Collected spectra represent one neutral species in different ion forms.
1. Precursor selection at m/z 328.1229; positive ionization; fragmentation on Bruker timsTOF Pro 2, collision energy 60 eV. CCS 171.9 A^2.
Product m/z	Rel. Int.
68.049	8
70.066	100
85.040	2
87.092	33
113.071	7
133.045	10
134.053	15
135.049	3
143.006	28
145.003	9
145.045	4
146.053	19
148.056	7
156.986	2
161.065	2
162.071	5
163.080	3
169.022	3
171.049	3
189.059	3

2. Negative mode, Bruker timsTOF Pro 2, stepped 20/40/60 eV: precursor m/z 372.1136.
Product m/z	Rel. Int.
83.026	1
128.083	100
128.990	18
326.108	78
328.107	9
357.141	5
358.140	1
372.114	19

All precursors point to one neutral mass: 327.1156 from 328.1229 as [M+H]+, 327.1154 from 372.1136 as [M+HCOO]-.
Q: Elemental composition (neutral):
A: C15H19ClFN3O2
Q: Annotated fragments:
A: from the [M+HCOO]- precursor, 326.108 C15H18ClFN3O2-, 128.990 C6H3ClF-, 128.083 C5H10N3O-
Q: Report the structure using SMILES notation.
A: O=C(NC1CCNC1)NC1CCOC1c1ccc(Cl)c(F)c1
